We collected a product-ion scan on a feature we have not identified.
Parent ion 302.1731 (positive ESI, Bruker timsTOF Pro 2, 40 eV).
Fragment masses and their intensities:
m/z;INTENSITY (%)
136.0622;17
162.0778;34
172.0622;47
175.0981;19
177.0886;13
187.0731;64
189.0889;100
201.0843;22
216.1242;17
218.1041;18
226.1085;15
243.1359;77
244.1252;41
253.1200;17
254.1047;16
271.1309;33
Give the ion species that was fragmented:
[M+H]+
Identify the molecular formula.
C14H19N7O
Name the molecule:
1-[5-amino-6-(1H-pyrazol-1-yl)pyrimidin-4-yl]-N-methylpiperidine-4-carboxamide
Canonical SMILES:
CNC(=O)C1CCN(c2ncnc(-n3cccn3)c2N)CC1
